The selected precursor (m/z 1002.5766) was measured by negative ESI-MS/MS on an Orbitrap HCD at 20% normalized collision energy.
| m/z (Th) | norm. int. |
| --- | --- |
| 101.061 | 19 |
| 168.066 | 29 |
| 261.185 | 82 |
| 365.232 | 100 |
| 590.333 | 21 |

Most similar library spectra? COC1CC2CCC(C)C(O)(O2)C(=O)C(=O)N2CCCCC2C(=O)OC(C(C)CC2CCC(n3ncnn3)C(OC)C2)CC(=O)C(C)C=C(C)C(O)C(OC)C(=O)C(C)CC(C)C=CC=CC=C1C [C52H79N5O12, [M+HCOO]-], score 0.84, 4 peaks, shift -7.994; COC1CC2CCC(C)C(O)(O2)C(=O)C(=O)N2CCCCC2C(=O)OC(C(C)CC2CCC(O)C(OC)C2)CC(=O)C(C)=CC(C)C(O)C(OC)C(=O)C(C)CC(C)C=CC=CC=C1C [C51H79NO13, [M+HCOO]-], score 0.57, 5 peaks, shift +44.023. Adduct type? [M+HCOO]-. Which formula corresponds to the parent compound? C53H83NO14. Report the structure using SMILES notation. COC1CC2CCC(C)C(O)(O2)C(=O)C(=O)N2CCCCC2C(=O)OC(C(C)CC2CCC(OCCO)C(OC)C2)CC(=O)C(C)C=C(C)C(O)C(OC)C(=O)C(C)CC(C)C=CC=CC=C1C. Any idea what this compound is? 001, RAD.
